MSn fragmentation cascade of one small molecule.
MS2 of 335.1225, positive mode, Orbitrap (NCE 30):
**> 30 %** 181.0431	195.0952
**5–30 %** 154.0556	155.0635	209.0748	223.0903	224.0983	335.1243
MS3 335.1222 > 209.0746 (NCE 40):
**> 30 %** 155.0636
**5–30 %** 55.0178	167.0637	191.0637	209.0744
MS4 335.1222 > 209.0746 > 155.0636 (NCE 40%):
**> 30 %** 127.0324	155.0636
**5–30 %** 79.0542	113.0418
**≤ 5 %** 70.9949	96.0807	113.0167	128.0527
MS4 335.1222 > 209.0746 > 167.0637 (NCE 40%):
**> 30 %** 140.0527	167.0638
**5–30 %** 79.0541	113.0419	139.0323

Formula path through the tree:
C17H20FN2O2S+ -(C7H7FO)-> C10H13N2OS+ -(C3H2O)-> C7H11N2S+
C17H20FN2O2S+ -(C7H7FO)-> C10H13N2OS+ -(C2H2O)-> C8H11N2S+
1. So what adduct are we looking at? [M+H]+
2. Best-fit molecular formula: C17H19FN2O2S
3. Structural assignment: c1cc(OC(CC)C(=O)Nc2nc3c(s2)CCCC3)ccc1F
